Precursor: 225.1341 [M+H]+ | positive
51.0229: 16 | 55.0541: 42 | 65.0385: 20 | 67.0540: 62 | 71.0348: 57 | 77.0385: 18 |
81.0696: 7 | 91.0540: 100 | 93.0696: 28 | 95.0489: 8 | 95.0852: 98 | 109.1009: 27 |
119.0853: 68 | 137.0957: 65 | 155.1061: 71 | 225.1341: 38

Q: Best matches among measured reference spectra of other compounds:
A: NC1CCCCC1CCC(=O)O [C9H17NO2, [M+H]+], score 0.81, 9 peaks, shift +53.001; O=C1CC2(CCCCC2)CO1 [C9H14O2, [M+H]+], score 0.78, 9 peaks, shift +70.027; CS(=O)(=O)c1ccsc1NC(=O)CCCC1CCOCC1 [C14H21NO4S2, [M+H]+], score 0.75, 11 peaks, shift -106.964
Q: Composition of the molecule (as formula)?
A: C10H16N4O2
Q: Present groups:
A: carboxylic acid
Q: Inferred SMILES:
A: O=C(O)CC1(Cn2cnnn2)CCCCC1
Q: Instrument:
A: Orbitrap ID-X, MSn scans merged into one pseudo-MS2
Q: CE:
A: NCE 20/30/40/60 merged
